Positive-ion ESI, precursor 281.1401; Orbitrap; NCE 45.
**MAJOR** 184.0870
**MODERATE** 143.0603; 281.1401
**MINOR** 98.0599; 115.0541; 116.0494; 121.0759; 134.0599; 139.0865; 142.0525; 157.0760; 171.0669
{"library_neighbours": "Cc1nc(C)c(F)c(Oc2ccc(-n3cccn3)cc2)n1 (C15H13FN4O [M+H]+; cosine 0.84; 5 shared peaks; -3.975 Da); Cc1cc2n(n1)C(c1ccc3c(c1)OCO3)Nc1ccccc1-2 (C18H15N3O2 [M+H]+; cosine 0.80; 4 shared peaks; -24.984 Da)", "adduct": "[M+H]+", "formula": "C16H16N4O", "fragments": "143.0603 C9H7N2+", "smiles": "CCc1cc(Oc2ccc(-n3cccn3)cc2)nc(C)n1"}
